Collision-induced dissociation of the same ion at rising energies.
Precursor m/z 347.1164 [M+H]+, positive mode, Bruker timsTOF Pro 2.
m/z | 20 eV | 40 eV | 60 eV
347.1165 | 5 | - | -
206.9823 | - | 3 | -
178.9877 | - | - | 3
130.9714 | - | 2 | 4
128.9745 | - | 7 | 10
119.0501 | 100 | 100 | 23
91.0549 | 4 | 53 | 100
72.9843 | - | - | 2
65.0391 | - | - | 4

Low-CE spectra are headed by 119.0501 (C8H7O+); high-CE spectra are headed by 91.0549 (C7H7+).
1. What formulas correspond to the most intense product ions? 119.0501 C8H7O+; 91.0549 C7H7+
2. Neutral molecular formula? C18H19ClN2O3
3. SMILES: Cc1ccccc1C(=O)NC1CCN(C(=O)c2ccc(Cl)o2)CC1
